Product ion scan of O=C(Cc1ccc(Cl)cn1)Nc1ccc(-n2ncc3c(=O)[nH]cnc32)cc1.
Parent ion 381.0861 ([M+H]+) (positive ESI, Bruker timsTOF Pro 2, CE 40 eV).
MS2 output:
Big peaks | 126.0114 [C6H5ClN+]
Mid-size peaks | 154.0061 [C7H5ClNO+]	173.0829	201.0779	228.0885 [C11H10N5O+]	363.0767 [C18H12ClN6O+]
Small peaks | 90.0342 [C6H4N+]	184.0518
CCS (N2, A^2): 198.5
